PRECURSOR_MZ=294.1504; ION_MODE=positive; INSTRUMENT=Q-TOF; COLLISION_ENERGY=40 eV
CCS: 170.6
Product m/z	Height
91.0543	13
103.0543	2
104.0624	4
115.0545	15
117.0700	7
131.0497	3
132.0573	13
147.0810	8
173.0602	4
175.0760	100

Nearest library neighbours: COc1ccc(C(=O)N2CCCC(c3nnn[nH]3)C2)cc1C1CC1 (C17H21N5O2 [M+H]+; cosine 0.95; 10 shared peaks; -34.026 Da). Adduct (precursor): [M+H]+. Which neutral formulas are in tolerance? C16H20FNO3 (+1.4 ppm), C13H21F2NO4 (-2.5 ppm), C11H23N3O4S (+7.5 ppm); 18 CHNOPSFCl formulas within 10 ppm. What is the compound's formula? C16H20FNO3. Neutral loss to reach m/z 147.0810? C6H10FNO2. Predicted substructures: amide; alcohol; methoxy; benzene ring; pyrrolidine. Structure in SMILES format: COc1ccc(C(=O)N2CC(F)CC2CO)cc1C1CC1. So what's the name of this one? [(2S,4S)-1-(3-cyclopropyl-4-methoxybenzoyl)-4-fluoropyrrolidin-2-yl]methanol.
